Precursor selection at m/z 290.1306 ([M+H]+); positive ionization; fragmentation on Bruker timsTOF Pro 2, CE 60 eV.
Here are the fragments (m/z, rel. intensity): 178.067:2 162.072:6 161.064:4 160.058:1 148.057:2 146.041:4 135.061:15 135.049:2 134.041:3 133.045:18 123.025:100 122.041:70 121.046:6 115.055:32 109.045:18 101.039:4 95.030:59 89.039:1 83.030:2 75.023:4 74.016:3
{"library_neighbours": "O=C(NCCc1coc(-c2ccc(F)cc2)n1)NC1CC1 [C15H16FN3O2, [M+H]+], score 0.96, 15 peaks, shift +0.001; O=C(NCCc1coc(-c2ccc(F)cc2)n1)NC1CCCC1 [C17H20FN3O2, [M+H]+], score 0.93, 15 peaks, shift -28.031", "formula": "C15H16FN3O2", "precursor_ion": "C15H17FN3O2+", "fragments": "162.072 C10H9FN+; 109.045 C7H6F+; 95.030 C6H4F+", "rdbe": "9", "smiles": "c1cc(F)ccc1-c1nc(CCNC(=O)NCC=C)co1"}
